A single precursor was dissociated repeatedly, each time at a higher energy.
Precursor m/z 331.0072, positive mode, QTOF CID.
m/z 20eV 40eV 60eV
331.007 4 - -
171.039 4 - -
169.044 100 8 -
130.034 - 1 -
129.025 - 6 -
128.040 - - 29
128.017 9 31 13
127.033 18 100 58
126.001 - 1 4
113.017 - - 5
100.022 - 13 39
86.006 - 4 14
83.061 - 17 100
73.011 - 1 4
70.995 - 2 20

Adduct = [M+H]+
Formula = C13H12Cl2N2O2S
Smiles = CC(=O)N(C)c1nc(COc2ccc(Cl)c(Cl)c2)cs1
